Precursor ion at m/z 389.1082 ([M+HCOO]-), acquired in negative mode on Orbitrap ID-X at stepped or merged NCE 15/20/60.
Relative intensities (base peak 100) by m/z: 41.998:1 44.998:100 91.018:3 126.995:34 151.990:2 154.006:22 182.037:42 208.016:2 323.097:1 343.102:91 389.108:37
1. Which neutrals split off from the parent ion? CH2O2 (formic acid from the adduct) to 343.102
2. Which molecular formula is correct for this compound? C16H19ClF2N2O2
3. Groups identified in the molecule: urea, benzene ring, aryl chloride
4. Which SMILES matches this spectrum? O=C(NC1CCC(F)(F)CC1)NC1CCOc2c(Cl)cccc21
